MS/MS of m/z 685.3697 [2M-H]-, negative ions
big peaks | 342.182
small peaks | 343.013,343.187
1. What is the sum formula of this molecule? C19H25N3O3
2. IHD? 9
3. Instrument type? Bruker timsTOF Pro 2
4. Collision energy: 20 eV
5. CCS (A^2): 281.3
